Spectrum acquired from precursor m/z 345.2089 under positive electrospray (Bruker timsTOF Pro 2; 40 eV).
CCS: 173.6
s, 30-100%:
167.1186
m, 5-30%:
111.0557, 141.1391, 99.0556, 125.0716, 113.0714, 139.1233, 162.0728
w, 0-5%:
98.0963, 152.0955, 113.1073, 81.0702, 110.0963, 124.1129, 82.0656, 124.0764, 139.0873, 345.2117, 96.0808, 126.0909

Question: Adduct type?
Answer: [M+H]+
Question: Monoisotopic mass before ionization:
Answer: 344.2012
Question: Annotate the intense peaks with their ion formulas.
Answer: 167.1186 C9H15N2O+, 141.1391 C8H17N2+, 125.0716 C6H9N2O+, 111.0557 C5H7N2O+, 99.0556 C4H7N2O+
Question: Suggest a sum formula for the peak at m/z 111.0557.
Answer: C5H7N2O+
Question: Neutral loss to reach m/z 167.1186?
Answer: C10H11FN2
Question: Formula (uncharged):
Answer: C19H25FN4O
Question: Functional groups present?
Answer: tertiary amine; urea; benzene ring; indole; pyrrolidine; aryl fluoride
Question: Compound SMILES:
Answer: CN1C2CCC1CN(C(=O)NCCc1c[nH]c3ccc(F)cc13)CC2
